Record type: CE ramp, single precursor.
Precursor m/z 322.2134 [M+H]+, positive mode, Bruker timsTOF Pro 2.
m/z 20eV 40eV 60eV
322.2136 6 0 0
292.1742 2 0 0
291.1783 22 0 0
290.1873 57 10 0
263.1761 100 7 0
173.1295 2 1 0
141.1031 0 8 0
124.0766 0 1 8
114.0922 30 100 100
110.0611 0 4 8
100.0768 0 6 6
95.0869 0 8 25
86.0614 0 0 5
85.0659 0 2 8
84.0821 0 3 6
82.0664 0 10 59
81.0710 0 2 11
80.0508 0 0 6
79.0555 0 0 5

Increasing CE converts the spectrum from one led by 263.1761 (C15H23N2O2+) to one led by 114.0922 (C6H12NO+).
- Label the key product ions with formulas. 290.1873 C16H24N3O2+; 263.1761 C15H23N2O2+; 114.0922 C6H12NO+; 95.0869 C7H11+; 82.0664 C5H8N+; 81.0710 C6H9+
- What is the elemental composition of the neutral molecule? C17H27N3O3
- Which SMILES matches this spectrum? CNC(=O)C1(COC)CCCN1C(=O)CC1(C#N)CCCCC1
